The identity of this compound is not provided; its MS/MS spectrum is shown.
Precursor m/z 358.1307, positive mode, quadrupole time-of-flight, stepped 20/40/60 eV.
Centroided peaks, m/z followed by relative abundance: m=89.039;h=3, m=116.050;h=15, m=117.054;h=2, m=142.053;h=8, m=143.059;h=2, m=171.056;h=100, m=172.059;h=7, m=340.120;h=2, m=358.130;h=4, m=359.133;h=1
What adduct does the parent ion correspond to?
[M+H]+
Determine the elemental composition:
C20H15N5O2
Inferred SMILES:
O=C(Nc1ccc(Oc2ncccn2)cc1)c1ccn(-c2ccccc2)n1
